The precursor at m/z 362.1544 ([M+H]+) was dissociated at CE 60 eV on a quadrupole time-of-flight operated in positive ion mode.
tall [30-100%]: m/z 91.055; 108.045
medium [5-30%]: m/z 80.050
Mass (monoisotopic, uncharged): 361.1460. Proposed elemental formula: C18H23N3O3S. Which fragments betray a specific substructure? 91.055 = benzyl/tropylium. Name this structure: 2-methyl-N-(1-phenylmethanesulfonylpiperidin-4-yl)-1H-pyrrole-3-carboxamide. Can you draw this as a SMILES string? Cc1[nH]ccc1C(=O)NC1CCN(S(=O)(=O)Cc2ccccc2)CC1.
